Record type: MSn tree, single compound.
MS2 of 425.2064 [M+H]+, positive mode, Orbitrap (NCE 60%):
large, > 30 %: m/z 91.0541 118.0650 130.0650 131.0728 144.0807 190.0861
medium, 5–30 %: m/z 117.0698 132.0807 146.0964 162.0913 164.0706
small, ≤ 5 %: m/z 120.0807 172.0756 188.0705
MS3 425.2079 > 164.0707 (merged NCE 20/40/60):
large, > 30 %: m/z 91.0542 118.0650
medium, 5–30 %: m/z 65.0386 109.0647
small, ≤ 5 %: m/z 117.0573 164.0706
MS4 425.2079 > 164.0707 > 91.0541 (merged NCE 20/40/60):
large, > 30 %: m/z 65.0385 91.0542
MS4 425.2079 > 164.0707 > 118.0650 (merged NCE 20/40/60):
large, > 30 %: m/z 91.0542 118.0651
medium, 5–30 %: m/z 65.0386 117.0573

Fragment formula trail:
C24H29N2O5+ -(C15H19NO3)-> C9H10NO2+ -(C2H3NO2)-> C7H7+
C24H29N2O5+ -(C15H19NO3)-> C9H10NO2+ -(CH2O2)-> C8H8N+
formula	C24H28N2O5
smiles	CCOC(=O)C(CCc1ccccc1)NC1CCc2ccccc2N(CC(=O)O)C1=O
name	benazepril
